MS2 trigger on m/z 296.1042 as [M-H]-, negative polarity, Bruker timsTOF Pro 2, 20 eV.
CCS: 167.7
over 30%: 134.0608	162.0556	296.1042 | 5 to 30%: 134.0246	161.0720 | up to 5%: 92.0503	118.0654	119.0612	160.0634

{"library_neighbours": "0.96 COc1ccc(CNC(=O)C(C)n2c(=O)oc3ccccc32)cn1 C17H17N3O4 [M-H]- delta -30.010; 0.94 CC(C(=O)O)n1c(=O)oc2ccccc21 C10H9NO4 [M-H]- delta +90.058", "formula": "C16H15N3O3", "precursor_ion": "C16H14N3O3-", "fragments": "162.0556 C9H8NO2-; 161.0720 C9H9N2O-; 134.0608 C8H8NO-; 134.0246 C7H4NO2-; 119.0612 C7H7N2-; 118.0654 C8H8N-", "groups": "amide, benzene ring, pyridine", "smiles": "C(C)(C(=O)NCc1cccnc1)n1c(=O)oc2ccccc21"}
